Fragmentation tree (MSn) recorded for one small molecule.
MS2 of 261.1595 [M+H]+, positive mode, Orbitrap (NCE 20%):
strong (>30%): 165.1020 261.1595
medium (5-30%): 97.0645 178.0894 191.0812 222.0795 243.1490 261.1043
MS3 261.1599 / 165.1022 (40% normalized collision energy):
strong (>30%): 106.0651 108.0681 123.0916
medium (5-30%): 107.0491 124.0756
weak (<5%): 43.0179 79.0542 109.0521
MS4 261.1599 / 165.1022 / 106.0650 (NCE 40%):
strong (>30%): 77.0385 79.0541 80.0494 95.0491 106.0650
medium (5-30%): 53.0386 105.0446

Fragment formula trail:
C15H21N2O2+, minus C6H8O gives C9H13N2O+, minus C2H5NO gives C7H8N+
formula	C15H20N2O2
smiles	c1ccc(NC(=O)C2CC2(C)C)c(C)c1NC(C)=O
